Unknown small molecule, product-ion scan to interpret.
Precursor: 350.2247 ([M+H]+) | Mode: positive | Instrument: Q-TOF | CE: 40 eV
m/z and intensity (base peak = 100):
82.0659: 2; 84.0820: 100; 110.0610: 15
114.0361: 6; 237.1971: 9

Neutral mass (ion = [M+H]+): 350.2247 - 1.0073 = 349.2174 Da.
Got 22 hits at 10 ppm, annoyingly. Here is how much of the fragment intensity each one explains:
C12H28FN9S +0.5 ppm, 100%
C16H29F2N3O3 -0.8 ppm, 100%
C19H28FN3O2 +2.5 ppm, 100%
Explained-intensity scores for C19H28FN3O2 and C12H28FN9S are indistinguishable; the molecular formula is C19H28FN3O2 (+2.5 ppm, RDBE 7).
Product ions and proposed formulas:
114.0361 C5H5FNO+, loss of C14H24N2O
84.0820 C5H10N+, loss of C14H19FN2O2; tetrahydropyridinium (piperidine type)
Interpreted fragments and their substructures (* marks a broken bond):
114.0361 *Oc1ncccc1F
84.0820 *C1CCN(*)CC1
The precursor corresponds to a C19H28FN3O2 species with structure CC1CCCC(CNC(=O)N2CCC(Oc3ncccc3F)CC2)C1.
Without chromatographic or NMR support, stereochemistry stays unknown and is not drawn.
